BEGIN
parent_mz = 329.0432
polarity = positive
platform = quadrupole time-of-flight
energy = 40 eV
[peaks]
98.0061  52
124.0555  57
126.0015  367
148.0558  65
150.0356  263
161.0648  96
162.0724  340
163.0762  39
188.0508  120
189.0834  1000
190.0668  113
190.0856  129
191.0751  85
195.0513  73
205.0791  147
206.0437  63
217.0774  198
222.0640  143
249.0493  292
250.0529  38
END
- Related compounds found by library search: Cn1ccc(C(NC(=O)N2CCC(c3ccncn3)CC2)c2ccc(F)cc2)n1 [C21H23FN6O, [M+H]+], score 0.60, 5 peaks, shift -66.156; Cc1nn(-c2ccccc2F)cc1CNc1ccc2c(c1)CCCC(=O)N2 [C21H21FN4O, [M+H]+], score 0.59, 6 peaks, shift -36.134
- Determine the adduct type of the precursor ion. [M+H]+
- Formula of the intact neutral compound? C13H13FN2O3S2
- What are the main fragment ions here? 249.0493 C12H10FN2OS+, 222.0640 C11H11FN2S+, 205.0791 C11H13N2S+, 150.0356 C8H5FNO+, 124.0555 C7H7FN+
- What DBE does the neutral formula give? 8
- Identify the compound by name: N-[4-fluoro-2-(methanesulfonylmethyl)phenyl]-4-methyl-1,3-thiazole-5-carboxamide
- Elucidated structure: Cc1ncsc1C(=O)Nc1ccc(F)cc1CS(C)(=O)=O
